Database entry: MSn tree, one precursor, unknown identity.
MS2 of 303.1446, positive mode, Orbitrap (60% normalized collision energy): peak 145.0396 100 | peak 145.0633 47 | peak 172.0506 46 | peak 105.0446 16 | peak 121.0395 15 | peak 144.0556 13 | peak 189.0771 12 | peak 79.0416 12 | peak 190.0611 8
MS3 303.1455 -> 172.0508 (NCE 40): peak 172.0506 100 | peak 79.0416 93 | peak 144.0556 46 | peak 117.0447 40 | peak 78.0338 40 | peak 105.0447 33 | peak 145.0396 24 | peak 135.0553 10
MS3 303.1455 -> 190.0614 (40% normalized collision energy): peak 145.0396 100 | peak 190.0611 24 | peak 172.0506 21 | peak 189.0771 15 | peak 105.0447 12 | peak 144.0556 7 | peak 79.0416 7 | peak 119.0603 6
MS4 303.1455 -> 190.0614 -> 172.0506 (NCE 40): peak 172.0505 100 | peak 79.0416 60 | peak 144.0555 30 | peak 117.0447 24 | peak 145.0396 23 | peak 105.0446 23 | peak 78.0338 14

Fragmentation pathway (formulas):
C15H19N4O3+ -(C6H13NO2)-> C9H6N3O+
C15H19N4O3+ -(C6H11NO)-> C9H8N3O2+ -(H2O)-> C9H6N3O+
{"adduct": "[M+H]+", "formula": "C15H18N4O3", "smiles": "CCC(C)C(NC(=O)c1cnn(-c2cccnc2)c1)C(=O)O", "name": "(2S,3S)-3-methyl-2-{[1-(pyridin-3-yl)-1H-pyrazol-4-yl]formamido}pentanoic acid"}
